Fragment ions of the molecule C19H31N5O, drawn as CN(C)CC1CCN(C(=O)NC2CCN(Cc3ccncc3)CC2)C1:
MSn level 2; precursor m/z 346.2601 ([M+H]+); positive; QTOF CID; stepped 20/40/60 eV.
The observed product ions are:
- 84.081 [0.025] C5H10N+
- 92.050 [0.129] C6H6N+
- 121.077 [0.027] C7H9N2+
- 129.139 [0.260] C7H17N2+
- 155.118 [0.022] C8H15N2O+
- 173.108 [0.042] C11H13N2+
- 175.124 [0.385] C11H15N2+
- 218.129 [1.000] C12H16N3O+
- 346.261 [0.246] C19H32N5O+
Ion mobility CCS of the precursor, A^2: 191.3
